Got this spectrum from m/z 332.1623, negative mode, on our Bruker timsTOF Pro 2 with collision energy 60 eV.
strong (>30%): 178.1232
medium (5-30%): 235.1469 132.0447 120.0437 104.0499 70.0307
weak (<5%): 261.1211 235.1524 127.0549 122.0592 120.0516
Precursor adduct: [M-H]-
What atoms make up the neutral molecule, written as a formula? C17H23N3O4
SMILES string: CC(C)(C)OCc1cccc(NC(=O)CN2CCC(=O)NC2=O)c1
